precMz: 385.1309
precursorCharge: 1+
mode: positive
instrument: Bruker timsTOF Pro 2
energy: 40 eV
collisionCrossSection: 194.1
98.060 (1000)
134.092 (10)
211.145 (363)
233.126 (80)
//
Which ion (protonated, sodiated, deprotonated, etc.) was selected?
[M+Na]+
What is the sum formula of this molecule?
C17H22N4O3S
Best-matching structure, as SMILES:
O=C(CN1CCOCC1c1nc(-c2cccs2)no1)NCC1CCC1
